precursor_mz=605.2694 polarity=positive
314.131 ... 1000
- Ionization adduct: [2M+Na]+
- Neutral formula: C15H21N3OS
- Which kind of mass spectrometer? Bruker timsTOF Pro 2
- Collision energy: 40 eV
- CCS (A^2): 258.3
